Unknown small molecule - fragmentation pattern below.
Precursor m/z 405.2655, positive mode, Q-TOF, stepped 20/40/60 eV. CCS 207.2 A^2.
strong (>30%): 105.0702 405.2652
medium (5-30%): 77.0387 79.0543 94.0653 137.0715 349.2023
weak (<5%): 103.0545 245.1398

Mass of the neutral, [M+H]+ basis: 405.2655 - 1.0073 = 404.2582 Da
Exam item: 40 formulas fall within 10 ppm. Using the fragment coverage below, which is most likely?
C17H34ClFN8 +0.8 ppm, 97%
C25H32N4O +1.5 ppm, 100%
C23H37N2O2P -2.6 ppm, 100%
C24H37ClN2O -3.0 ppm, 98%
C17H36N6O3S +3.1 ppm, 97%
Result: C25H32N4O (+1.5 ppm, RDBE 12). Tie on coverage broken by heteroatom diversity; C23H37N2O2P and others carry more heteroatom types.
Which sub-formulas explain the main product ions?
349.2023 C21H25N4O+, loss of butene (C4H8)
245.1398 C13H17N4O+, loss of C12H16
137.0715 C7H9N2O+, loss of C18H24N2
105.0702 C8H9+, loss of C17H24N4O
103.0545 C8H7+, loss of C17H26N4O
94.0653 C6H8N+, loss of C19H25N3O
79.0543 C6H7+, loss of C19H26N4O
77.0387 C6H5+, loss of C19H28N4O; phenyl
Observed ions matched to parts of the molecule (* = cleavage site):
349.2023 *n1nc(C(=O)N(Cc2cccnc2)Cc2ccccc2C)cc1C(C)C
245.1398 *N(Cc1cccnc1)C(=O)c1cc(C(C)C)n(*)n1
137.0715 *C(=O)c1cc(C(C)C)n(*)n1
105.0702 *Cc1ccccc1C
Answer: C25H32N4O, Cc1ccccc1CN(Cc1cccnc1)C(=O)c1cc(C(C)C)n(C(C)(C)C)n1
